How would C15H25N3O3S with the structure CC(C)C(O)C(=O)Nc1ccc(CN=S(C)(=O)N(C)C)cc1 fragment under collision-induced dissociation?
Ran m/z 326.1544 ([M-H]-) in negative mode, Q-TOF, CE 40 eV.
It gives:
dominant (over 30%) at m/z 78.001 [CH4NOS-], 121.044 [C3H9N2OS-].
intermediate (5 to 30%) at m/z 132.042, 132.046 [C8H6NO-], 133.050, 149.108, 267.080 [C12H15N2O3S-].
minor (up to 5%) at m/z 81.043.
CCS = 205.0
